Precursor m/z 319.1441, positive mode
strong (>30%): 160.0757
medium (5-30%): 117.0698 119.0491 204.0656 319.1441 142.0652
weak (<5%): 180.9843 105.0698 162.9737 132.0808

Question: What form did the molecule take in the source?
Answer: [M+H]+
Question: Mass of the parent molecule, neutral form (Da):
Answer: 318.1368
Question: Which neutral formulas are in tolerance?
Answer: C20H18N2O2 (0.0 ppm), C13H23F4O2P (-1.1 ppm), C15H21F3N2S (-2.9 ppm), C11H24ClFN2O5 (+3.3 ppm), C15H18F4N2O (+4.1 ppm); 22 CHNOPSFCl formulas within 5 ppm
Question: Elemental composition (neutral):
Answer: C20H18N2O2
Question: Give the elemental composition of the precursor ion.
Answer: C20H19N2O2+
Question: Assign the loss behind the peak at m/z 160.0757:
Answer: C10H9NO
Question: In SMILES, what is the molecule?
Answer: Cc1ccc(-c2cc(C(=O)N3CCc4ccccc4C3)no2)cc1
Question: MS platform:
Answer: Orbitrap ID-X
Question: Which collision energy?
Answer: NCE 30%
